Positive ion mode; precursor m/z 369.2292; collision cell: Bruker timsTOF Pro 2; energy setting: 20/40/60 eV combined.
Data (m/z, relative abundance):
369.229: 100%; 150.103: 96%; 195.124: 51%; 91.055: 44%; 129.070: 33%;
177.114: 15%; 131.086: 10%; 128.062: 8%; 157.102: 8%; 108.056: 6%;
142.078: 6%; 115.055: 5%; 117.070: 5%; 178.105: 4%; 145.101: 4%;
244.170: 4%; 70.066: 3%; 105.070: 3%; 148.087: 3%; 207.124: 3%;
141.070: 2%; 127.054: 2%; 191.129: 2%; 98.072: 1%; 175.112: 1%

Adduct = [M+H]+
Formula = C21H28N4O2
Smiles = Cn1cc(N2CCCC(NCC3(c4ccccc4)CCOCC3)C2=O)cn1
